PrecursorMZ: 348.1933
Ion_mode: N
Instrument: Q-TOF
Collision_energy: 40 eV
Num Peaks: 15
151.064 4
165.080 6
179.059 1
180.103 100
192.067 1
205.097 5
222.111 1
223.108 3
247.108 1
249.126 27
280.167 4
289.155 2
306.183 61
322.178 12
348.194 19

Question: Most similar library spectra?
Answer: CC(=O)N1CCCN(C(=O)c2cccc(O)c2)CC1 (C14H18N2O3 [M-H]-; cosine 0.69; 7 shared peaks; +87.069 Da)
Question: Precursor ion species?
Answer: [M-H]-
Question: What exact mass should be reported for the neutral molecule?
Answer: 349.2002
Question: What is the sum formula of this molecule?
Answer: C18H27N3O4
Question: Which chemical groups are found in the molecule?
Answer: ester, amide, methoxy
Question: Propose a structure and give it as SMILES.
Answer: O=C(OC)c1c(C)[nH]c(C(=O)N2CCCN(C(C)=O)CC2)c1CCC
